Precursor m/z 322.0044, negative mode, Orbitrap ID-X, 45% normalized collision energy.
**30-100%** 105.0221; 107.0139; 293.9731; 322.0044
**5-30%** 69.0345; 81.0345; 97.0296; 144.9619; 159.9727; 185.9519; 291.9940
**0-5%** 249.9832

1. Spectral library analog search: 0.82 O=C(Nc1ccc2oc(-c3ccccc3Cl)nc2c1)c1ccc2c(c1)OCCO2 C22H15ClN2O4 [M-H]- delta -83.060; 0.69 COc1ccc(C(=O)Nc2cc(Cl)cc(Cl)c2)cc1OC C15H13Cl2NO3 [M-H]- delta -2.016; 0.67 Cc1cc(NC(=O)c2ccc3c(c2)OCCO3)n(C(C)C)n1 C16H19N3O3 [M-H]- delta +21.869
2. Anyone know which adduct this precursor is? [M-H]-
3. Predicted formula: C15H11Cl2NO3
4. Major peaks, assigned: 293.9731 C13H6Cl2NO3-; 107.0139 C6H3O2-; 105.0221 C6H3NO-
5. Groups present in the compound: amide, benzene ring, aryl chloride
6. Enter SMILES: O=C(Nc1cc(Cl)cc(Cl)c1)c1ccc2c(c1)OCCO2
